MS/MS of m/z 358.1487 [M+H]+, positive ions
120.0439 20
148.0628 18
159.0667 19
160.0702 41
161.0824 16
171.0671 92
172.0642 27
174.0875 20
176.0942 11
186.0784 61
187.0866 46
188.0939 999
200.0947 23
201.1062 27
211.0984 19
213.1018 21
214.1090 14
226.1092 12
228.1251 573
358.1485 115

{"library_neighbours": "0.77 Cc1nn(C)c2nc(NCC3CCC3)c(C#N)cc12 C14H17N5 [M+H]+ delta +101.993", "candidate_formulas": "C18H17F2N5O (+3.7 ppm), C12H27N3O5S2 (+6.2 ppm), C9H21ClFN9O3 (-7.2 ppm), C10H16F5N9 (-9.7 ppm); 63 CHNOPSFCl formulas within 10 ppm", "formula": "C18H17F2N5O", "smiles": "Fc1cc(F)cc(OC2CCN(c3ncnc4c3ncn4C3CC3)C2)c1", "instrument": "Bruker timsTOF Pro 2", "collision_energy": "40 eV", "ccs": "185.8"}
